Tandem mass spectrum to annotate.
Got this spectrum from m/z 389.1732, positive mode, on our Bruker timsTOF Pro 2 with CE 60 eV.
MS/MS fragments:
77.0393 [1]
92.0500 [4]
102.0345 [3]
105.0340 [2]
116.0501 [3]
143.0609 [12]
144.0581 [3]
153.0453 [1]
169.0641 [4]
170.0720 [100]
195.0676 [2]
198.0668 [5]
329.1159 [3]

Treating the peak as [M+H]+ leaves a neutral of 389.1732 - 1.0073 = 388.1659 Da.
Only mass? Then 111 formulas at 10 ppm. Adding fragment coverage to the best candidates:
C18H21FN6O3 0.0 ppm, 98%
C19H25N4O3P -1.3 ppm, 100%
C20H25ClN4O2 -1.8 ppm, 100%
C21H20N6O2 +3.0 ppm, 100%
Rather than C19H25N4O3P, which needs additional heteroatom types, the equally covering C21H20N6O2 is selected (+3.0 ppm, RDBE 15).
Major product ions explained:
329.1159 C18H13N6O+, loss of C3H8O
198.0668 C11H8N3O+, loss of C10H13N3O
170.0720 C10H8N3+, loss of C11H13N3O2
143.0609 C9H7N2+, loss of C12H14N4O2
92.0500 C6H6N+, loss of C15H15N5O2
Substructure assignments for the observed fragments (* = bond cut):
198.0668 *C(=O)c1cccc(Nc2ncccn2)c1
170.0720 *c1cccc(Nc2ncccn2)c1
92.0500 *Nc1cccc(*)c1
Conclusion: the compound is c1ccoc1-c1cc(NC(=O)c2cccc(Nc3ncccn3)c2)n(C(C)C)n1, formula C21H20N6O2.
